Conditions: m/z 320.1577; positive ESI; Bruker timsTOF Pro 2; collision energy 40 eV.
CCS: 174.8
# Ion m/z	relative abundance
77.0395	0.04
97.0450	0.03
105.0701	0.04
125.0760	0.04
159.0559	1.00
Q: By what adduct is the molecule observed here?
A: [M+H-CH3OH]+
Q: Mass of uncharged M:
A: 351.1758
Q: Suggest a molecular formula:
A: C18H23F2N3O2
Q: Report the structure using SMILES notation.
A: COC1(CNC(=O)c2nn(C)c3ccccc23)CCC(C(F)F)CC1
